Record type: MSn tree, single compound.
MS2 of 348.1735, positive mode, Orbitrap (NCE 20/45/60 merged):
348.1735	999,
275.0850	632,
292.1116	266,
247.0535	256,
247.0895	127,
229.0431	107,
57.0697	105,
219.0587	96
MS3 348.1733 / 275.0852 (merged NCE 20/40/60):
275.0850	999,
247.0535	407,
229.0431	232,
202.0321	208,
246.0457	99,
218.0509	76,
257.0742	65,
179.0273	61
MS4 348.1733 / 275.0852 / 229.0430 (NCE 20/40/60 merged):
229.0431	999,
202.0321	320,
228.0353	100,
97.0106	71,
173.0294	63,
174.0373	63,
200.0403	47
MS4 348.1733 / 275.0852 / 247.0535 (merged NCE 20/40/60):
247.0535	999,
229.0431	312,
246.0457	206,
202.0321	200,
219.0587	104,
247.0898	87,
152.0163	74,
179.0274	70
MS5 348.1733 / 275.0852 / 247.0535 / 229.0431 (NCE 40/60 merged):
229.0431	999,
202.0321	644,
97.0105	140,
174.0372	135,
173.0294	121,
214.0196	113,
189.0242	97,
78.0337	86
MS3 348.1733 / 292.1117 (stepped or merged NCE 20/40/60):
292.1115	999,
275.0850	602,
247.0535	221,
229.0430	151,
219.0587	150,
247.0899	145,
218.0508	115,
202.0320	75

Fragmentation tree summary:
C18H26N3O2S+, minus C4H11N gives C14H15N2O2S+, minus C2H6O gives C12H9N2OS+
C18H26N3O2S+, minus C4H11N gives C14H15N2O2S+, minus C2H4 gives C12H11N2O2S+, minus H2O gives C12H9N2OS+
C18H26N3O2S+, minus C4H8 gives C14H18N3O2S+
Name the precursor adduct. [M+H]+. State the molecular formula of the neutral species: C18H25N3O2S. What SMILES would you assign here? CC(C)(C)NC(=O)C1CCN(c2nc3ccc(OCC)cc3s2)C1.
